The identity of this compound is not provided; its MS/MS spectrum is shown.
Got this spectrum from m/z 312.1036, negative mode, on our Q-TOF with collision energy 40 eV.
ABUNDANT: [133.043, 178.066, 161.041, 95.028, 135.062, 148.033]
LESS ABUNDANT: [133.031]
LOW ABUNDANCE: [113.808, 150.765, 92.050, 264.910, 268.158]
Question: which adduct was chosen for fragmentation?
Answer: [M-H]-
Question: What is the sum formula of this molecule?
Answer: C18H16FNO3
Question: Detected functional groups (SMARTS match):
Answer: carboxylic acid, amide, benzene ring, aryl fluoride
Question: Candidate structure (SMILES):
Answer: O=C(O)c1cccc(CNC(=O)C2CC2c2ccc(F)cc2)c1
